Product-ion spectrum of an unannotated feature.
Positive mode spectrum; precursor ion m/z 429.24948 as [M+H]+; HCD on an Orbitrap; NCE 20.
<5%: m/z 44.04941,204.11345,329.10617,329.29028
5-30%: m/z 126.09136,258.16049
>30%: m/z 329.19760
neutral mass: 428.2424
fragments: 329.19760 C18H25N4O2+, 258.16049 C15H20N3O+, 126.09136 C7H12NO+
formula: C23H32N4O4
groups: amide, carbamate, benzene ring, piperidine
smiles: Cc1ccccc1-c1noc(CC2CCCN(C(=O)C(C)NC(=O)OC(C)(C)C)C2)n1
